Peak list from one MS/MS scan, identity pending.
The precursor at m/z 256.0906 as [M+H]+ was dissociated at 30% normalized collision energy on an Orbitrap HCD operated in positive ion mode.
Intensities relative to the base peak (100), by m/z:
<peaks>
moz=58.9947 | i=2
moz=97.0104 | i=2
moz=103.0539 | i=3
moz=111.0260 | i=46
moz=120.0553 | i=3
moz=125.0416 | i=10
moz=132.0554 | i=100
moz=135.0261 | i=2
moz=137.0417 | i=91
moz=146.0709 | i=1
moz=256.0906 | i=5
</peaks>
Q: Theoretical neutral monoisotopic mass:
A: 255.0830
Q: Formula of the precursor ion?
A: C14H14N3S+
Q: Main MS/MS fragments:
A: 137.0417 C8H9S+; 132.0554 C7H6N3+; 125.0416 C7H9S+; 111.0260 C6H7S+
Q: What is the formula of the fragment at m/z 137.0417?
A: C8H9S+
Q: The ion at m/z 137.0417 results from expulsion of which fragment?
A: C6H5N3
Q: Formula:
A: C14H13N3S
Q: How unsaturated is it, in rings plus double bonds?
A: 10
Q: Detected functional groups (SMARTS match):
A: aniline nitrogen; nitrile; pyridine; thiophene
Q: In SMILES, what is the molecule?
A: CC1c2ccsc2CCN1c1ccc(C#N)cn1
Q: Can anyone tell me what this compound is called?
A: 6-{4-methyl-4H,5H,6H,7H-thieno[3,2-c]pyridin-5-yl}pyridine-3-carbonitrile
